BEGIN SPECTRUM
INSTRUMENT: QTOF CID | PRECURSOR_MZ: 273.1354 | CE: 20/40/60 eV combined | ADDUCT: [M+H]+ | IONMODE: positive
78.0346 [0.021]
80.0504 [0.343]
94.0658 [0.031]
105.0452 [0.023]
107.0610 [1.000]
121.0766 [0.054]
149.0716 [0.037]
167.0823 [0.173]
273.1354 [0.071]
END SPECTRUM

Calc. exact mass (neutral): 272.1273. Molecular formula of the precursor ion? C14H17N4O2+. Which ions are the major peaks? 167.0823 C8H11N2O2+, 107.0610 C6H7N2+, 80.0504 C5H6N+. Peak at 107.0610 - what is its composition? C6H7N2+. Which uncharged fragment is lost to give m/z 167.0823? C6H6N2. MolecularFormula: C14H16N4O2. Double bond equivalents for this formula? 9. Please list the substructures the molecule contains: amide, alcohol, pyridine, pyrazole. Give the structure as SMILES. Cn1cc(C2CC2C(=O)Nc2ncccc2CO)cn1.
